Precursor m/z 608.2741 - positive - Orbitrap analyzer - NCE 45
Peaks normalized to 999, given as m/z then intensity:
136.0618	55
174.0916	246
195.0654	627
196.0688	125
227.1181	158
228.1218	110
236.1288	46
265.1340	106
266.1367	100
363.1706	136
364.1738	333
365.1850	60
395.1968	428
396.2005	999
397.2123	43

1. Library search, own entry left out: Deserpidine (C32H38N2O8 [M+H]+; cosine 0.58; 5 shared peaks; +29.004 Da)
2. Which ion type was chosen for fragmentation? [M]+
3. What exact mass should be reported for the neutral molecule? 608.2734
4. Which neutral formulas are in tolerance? C26H43ClF6N4OS (-0.6 ppm), C31H37FN6O6 (-2.0 ppm), C33H40N2O9 (+2.1 ppm), C31H42F2N2O6S (+2.4 ppm); 279 CHNOPSFCl formulas within 5 ppm
5. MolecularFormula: C33H40N2O9
6. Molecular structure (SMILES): O(C)c1cc(C(=O)OC2CC3CN4CCc5c([nH]c6cc(OC)ccc56)C4CC3C(C(=O)OC)C2OC)cc(OC)c1OC
7. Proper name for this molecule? reserpine
8. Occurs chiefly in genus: Rauvolfia
